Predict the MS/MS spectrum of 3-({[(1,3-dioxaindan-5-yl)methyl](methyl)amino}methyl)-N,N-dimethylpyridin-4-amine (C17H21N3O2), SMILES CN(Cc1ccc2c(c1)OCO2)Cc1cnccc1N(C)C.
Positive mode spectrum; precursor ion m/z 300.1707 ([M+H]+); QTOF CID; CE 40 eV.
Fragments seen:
77.039 / 0.03 C6H5+
94.066 / 0.05 C6H8N+
107.061 / 0.04 C6H7N2+
108.069 / 0.03 C6H8N2+
123.093 / 0.88 C7H11N2+
135.045 / 1.00 C8H7O2+
137.108 / 0.19 C8H13N2+
164.072 / 0.02 C9H10NO2+
